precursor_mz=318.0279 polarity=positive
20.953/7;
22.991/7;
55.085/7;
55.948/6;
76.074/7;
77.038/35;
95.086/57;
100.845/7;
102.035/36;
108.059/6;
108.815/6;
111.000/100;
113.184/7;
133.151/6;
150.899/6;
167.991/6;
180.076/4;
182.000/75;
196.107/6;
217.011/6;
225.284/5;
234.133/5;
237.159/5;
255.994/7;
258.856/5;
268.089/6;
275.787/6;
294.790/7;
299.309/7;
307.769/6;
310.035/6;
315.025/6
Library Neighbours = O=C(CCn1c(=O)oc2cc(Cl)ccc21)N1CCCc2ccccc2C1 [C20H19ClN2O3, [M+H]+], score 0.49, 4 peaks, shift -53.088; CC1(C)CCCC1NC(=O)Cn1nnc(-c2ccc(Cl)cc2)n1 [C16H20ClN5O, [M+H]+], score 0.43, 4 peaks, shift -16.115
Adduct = [M+H]+
Candidate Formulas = C14H8ClN3O4 (+0.9 ppm), C11H10F2N3O2PS (+2.2 ppm), C13H8F4NO2P (-7.1 ppm), C15H6F3N3S (-8.9 ppm); 74 CHNOPSFCl formulas within 10 ppm
Formula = C14H8ClN3O4
Fragments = 102.035 C7H4N+; 77.038 C6H5+
Diagnostic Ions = 77.038 = phenyl
Smiles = O=c1oc2cc(Cl)ccc2n1Cc1nc(-c2ccco2)no1
Instrument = Bruker timsTOF Pro 2
Collision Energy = 40 eV
Ccs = 224.1
